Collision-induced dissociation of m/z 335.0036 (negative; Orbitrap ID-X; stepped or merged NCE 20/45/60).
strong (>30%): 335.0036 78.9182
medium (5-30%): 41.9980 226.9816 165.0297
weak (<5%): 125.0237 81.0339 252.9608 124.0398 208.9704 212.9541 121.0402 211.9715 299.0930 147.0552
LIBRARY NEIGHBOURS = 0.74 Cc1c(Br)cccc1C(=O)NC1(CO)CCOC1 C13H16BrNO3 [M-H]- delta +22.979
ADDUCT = [M-H]-
NEUTRAL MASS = 336.0110
FORMULA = C14H13BrN2O3
PRECURSOR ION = C14H12BrN2O3-
FRAGMENTS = 226.9816 C8H8BrN2O-, 78.9182 Br-, 41.9980 CNO-
SMILES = Cc1ccc(C(=O)NNC(=O)c2ccoc2C)cc1Br
